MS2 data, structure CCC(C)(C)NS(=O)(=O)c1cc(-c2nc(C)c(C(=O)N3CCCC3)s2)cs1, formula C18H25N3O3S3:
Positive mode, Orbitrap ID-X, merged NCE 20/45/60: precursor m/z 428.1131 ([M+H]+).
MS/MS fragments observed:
55.0541=0.20,70.0648=0.03,70.9947=0.18,72.0806=0.08,98.0598=0.22,188.9786=0.05,205.9398=0.30,207.9888=0.06,217.9400=0.04,258.9664=0.37,286.9617=0.72,357.0395=0.08,358.0348=0.88,428.1129=1.00
